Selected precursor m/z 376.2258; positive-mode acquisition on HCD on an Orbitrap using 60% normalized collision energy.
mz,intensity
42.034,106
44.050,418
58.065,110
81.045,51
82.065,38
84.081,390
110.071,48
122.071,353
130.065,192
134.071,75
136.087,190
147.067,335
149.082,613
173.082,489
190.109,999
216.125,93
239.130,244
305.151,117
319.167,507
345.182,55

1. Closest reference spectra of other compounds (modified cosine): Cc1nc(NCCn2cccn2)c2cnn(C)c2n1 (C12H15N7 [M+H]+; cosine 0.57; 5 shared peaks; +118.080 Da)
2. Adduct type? [M+H]+
3. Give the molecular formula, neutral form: C21H25N7
4. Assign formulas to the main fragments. 319.167 C18H19N6+; 305.151 C17H17N6+; 239.130 C14H15N4+; 190.109 C9H12N5+; 173.082 C9H9N4+; 84.081 C5H10N+; 58.065 C3H8N+; 44.050 C2H6N+
5. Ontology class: Organoheterocyclic compounds > Diazinanes > Piperazines
6. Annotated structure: Cc1cc(Nc2cc(N3CCN(C)CC3)nc(C=Cc3ccccc3)n2)n[nH]1
